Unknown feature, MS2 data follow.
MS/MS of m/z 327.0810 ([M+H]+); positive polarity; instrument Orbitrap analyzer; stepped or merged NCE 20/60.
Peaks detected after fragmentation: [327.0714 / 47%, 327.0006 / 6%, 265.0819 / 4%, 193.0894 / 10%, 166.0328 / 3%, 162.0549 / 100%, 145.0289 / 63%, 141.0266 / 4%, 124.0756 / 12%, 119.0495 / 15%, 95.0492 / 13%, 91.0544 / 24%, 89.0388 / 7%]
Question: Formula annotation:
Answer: C17H14N2O3S
Question: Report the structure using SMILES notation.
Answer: COc1cccc(NC(=S)NC(=O)c2cc3ccccc3o2)c1
